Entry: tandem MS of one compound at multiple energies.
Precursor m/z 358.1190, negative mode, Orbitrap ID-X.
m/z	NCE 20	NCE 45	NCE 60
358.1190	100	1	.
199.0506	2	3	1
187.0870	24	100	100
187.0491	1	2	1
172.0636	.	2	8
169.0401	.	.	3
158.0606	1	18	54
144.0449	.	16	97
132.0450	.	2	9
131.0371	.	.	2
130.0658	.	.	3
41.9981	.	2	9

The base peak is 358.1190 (C21H16N3O3-) when the collision energy is low and 187.0870 (C11H11N2O-) when it is high.
Q: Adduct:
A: [M-H]-
Q: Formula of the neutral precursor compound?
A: C21H17N3O3
Q: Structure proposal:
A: O=C(c1c[nH]c(=O)c2ccccc12)N1CCC2(C1)C(=O)Nc1ccccc12
